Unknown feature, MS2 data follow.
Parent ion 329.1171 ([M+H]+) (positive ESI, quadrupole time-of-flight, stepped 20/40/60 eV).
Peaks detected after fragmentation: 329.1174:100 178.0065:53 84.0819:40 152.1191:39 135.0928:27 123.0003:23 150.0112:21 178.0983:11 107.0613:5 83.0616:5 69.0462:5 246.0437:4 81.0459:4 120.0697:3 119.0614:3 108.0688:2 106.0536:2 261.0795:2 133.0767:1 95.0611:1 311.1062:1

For [M+H]+ the neutral molecule weighs 329.1171 - 1.0073 = 328.1098.
Formula: C17H17ClN4O, +2.2 ppm, RDBE 11 (one of 67 candidates at 10 ppm).
Explained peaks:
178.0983 C9H12N3O+, loss of C8H6ClN
178.0065 C9H5ClNO+, loss of C8H13N3
152.1191 C8H14N3+, loss of C9H4ClNO
150.0112 C8H5ClN+, loss of C9H13N3O
84.0819 C5H10N+, loss of C12H8ClN3O; tetrahydropyridinium (piperidine type)
Parts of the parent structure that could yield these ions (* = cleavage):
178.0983 *C(=O)N1CCCCC1c1ncc[nH]1
178.0065 *C(=O)c1cc2cc(Cl)ccc2[nH]1
152.1191 *N1CCCCC1c1ncc[nH]1
150.0112 *c1cc2cc(Cl)ccc2[nH]1
Pretty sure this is 5-chloro-2-[2-(1H-imidazol-2-yl)piperidine-1-carbonyl]-1H-indole, C17H17ClN4O, SMILES O=C(c1cc2cc(Cl)ccc2[nH]1)N1CCCCC1c1ncc[nH]1.
